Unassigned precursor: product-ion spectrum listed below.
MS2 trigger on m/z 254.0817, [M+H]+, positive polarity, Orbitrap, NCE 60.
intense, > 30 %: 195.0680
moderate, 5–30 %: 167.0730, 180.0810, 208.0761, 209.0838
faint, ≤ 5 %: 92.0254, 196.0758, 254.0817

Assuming [M+H]+, what neutral mass results? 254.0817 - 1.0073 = 253.0744 Da.
Candidates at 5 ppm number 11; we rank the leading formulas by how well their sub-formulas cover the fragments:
C6H13FN5O3P +1.7 ppm, 100%
C15H11NO3 +2.1 ppm, 100%
C7H13ClFN5O2 +1.0 ppm, 76%
C13H13F2NS +3.0 ppm, 11%
Candidate C15H11NO3 preferred (+2.1 ppm, RDBE 11); candidates such as C6H13FN5O3P achieve the same coverage only with more heteroatom kinds.
The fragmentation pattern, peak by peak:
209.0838 C14H11NO+, loss of CHO2
208.0761 C14H10NO+, loss of formic acid (or H2O + CO) (CH2O2)
196.0758 C13H10NO+, loss of C2H2O2
195.0680 C13H9NO+, loss of C2H3O2
180.0810 C13H10N+, loss of C2H2O3
167.0730 C12H9N+, loss of C3H3O3
Interpreted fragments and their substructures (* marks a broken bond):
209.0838 *Cn1c2ccccc2c(=O)c2ccccc21
208.0761 *Cn1c2ccccc2c(=O)c2ccccc21
196.0758 *n1c2ccccc2c(=O)c2ccccc21
195.0680 *n1c2ccccc2c(=O)c2ccccc21
How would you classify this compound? Organoheterocyclic compounds > Quinolines and derivatives > Benzoquinolines
Best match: Cridanimod (C15H11NO3), SMILES O=C(O)Cn1c2ccccc2c(=O)c2ccccc21
